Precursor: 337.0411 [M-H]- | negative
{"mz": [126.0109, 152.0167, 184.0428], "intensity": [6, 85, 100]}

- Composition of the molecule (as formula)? C15H15ClN2O3S
- What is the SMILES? COC(=O)c1c(NC(=O)Nc2cccc(Cl)c2)sc(C)c1C
- MS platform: Orbitrap ID-X
- Energy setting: NCE 20
